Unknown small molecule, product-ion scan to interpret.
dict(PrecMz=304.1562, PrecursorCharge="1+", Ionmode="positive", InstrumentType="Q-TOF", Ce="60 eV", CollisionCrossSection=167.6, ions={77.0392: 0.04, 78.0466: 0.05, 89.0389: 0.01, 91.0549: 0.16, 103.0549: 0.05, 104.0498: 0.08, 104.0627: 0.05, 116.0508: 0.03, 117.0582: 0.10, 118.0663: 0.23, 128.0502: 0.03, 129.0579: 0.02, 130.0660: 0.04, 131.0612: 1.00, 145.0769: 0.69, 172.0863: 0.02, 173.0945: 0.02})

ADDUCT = [M+H]+
FORMULA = C18H17N5
SMILES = Cc1cc(CNc2ccc(CC#N)cc2)ccc1-n1cncn1
